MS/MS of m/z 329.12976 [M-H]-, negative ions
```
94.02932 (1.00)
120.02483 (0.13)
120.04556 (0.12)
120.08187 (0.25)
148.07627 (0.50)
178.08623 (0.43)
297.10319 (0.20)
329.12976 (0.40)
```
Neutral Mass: 330.1380
Candidate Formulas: C21H18N2O2 (+0.6 ppm), C18H19FN2O3 (-2.8 ppm), C9H21F2N6O3P (-3.2 ppm), C16H19ClN6 (+3.2 ppm), C20H23ClO2 (-4.9 ppm); 30 CHNOPSFCl formulas within 5 ppm
Formula: C18H19FN2O3
Precursor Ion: C18H18FN2O3-
Smiles: COc1cc(=O)n2c(c1C(=O)NCc1ccc(F)cc1)CCCC2
Instrument: Orbitrap ID-X
Collision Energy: NCE 20/30/60 merged
